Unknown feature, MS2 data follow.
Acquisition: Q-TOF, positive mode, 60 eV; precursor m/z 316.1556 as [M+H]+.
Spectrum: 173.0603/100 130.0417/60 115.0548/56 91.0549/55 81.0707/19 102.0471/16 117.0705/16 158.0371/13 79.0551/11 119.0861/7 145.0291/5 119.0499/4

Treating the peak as [M+H]+ leaves a neutral of 316.1556 - 1.0073 = 315.1483 Da.
Within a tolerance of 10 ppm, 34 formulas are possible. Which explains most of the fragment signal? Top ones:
C18H21NO4 +4.0 ppm, 92%
C12H22N5O3P +7.3 ppm, 66%
C13H19F2N5O2 -7.5 ppm, 63%
C14H23FN3O2P -9.1 ppm, 66%
Since C18H21NO4 explains more fragment intensity than any rival, it was chosen (+4.0 ppm, RDBE 9).
Assign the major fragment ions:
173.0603 C11H9O2+, loss of C7H13NO2
158.0371 C10H6O2+, loss of C8H16NO2
130.0417 C9H6O+, loss of C9H16NO3
117.0705 C9H9+, loss of C9H13NO4
115.0548 C9H7+, loss of C9H15NO4
102.0471 C8H6+, loss of C10H16NO4
91.0549 C7H7+, loss of C11H15NO4; benzyl/tropylium
81.0707 C6H9+, loss of C12H13NO4
79.0551 C6H7+, loss of C12H15NO4
Observed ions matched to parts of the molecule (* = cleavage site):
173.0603 *C(=O)c1coc2ccc(CC)cc12
158.0371 *Cc1ccc2occ(C(*)=O)c2c1
130.0417 *Cc1ccc2occ(*)c2c1
81.0707 *C1CCC(*)CC1
ID: c1c(CC)ccc2occ(C(=O)NC3CCC(C(=O)O)CC3)c12  FORMULA: C18H21NO4
